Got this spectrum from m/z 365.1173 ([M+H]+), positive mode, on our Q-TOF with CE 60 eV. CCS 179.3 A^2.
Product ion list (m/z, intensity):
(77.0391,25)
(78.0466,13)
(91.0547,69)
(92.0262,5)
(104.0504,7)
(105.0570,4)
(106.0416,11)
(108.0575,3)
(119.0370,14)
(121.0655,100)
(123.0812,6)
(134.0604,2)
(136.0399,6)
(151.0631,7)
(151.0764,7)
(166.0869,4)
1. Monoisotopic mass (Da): 364.1093
2. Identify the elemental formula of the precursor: C17H21N2O5S+
3. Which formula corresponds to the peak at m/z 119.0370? C7H5NO+
4. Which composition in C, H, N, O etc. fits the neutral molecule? C17H20N2O5S
5. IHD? 9
6. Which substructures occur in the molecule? amide, methoxy, aniline nitrogen, sulfonamide, benzene ring
7. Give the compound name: N-[(2,5-dimethoxyphenyl)methyl]-2-methanesulfonamidobenzamide
8. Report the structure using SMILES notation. c1cccc(C(=O)NCc2cc(OC)ccc2OC)c1NS(C)(=O)=O
